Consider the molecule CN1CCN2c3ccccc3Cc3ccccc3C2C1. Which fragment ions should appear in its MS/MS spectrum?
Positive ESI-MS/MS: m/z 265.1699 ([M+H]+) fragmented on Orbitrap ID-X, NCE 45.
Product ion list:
58.0649 / 100 = C3H8N+; 70.0649 / 21 = C4H8N+; 91.0539 / 9 = C7H7+; 118.0649 / 15 = C8H8N+; 120.0806 / 9 = C8H10N+; 146.0963 / 8 = C10H12N+; 158.0965 / 6 = C11H12N+; 161.1073 / 7 = C10H13N2+; 208.1125 / 52 = C15H14N+; 222.1283 / 7 = C16H16N+; 263.1549 / 10; 265.1708 / 10 = C18H21N2+
